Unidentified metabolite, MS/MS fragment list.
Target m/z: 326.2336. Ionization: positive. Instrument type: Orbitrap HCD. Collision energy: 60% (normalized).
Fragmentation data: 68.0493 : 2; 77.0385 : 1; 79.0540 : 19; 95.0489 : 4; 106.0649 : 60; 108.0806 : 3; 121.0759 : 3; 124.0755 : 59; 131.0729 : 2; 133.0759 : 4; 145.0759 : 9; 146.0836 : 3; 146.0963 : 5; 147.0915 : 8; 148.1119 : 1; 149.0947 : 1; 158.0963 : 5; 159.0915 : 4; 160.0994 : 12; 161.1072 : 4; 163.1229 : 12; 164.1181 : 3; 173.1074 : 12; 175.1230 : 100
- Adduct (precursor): [M+H]+
- What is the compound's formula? C19H27N5
- Predicted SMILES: Cc1ccc(CNc2nccc(C(C)(C)C)n2)c(N2CCCC2)n1
